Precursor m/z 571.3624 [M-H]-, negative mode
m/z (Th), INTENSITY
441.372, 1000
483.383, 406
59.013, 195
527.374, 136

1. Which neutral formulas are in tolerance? C32H58Cl2N2S (-0.2 ppm), C29H52F4O6 (-0.6 ppm), C21H53N10O4PS (-2.2 ppm), C34H52O7 (-2.8 ppm), C23H48F4N10S (-4.1 ppm); 90 CHNOPSFCl formulas within 5 ppm
2. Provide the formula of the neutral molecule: C34H52O7
3. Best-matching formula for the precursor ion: C34H51O7-
4. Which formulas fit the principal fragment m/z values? 527.374 C33H51O5-, 483.383 C32H51O3-, 441.372 C30H49O2-, 59.013 C2H3O2-
5. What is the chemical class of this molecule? Prenol lipids / Triterpenoids
6. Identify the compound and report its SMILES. C=C(CCC(C)C1CCC2(C)C3=C(CC(O)C12C)C1(C)CCC(OC(=O)CC(=O)O)C(C)(C)C1CC3)C(C)C(=O)O
7. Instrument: Orbitrap ID-X
8. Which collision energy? NCE 30
